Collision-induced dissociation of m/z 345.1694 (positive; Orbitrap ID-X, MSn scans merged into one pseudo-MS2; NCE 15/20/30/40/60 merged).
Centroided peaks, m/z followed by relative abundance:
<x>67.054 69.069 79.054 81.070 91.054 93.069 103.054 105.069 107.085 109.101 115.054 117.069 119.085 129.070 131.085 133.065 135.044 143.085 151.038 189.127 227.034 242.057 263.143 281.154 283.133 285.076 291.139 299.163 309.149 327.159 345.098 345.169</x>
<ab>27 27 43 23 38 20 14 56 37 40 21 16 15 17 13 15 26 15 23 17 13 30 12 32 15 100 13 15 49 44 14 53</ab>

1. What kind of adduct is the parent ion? [M+H-H2O]+
2. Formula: C20H26O6
3. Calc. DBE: 8
4. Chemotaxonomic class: Prenol lipids
5. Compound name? Enmein, 13-deoxy-19-hydroxy-, (19R)-
6. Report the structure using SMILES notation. C=C1C(=O)C23C(=O)OC4CCC(C)(C)C5C(O)OCC45C2CCC1C3O
